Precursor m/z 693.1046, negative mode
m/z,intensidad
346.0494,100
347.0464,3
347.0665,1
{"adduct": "[2M-H]-", "formula": "C17H14ClNO5", "instrument": "Bruker timsTOF Pro 2", "collision_energy": "20 eV", "ccs": "246.4"}
